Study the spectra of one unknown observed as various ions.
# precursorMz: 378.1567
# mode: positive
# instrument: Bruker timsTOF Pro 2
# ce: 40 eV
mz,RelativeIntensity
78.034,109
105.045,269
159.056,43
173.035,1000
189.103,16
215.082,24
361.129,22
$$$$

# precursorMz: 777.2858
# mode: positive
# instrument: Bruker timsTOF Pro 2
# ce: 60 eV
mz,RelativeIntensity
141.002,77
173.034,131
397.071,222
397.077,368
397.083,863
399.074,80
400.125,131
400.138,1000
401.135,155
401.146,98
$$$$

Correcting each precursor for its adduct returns 377.1494 from 378.1567 as [M+H]+; 377.1483 from 777.2858 as [2M+Na]+.
Based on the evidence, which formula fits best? C20H19N5O3. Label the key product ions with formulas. from the [M+H]+ precursor, 173.035 C9H5N2O2+; 159.056 C9H7N2O+; 105.045 C6H5N2+. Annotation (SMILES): NC(=O)c1ccc(N2CCCC2)c(NC(=O)c2cnc3ccccn3c2=O)c1.
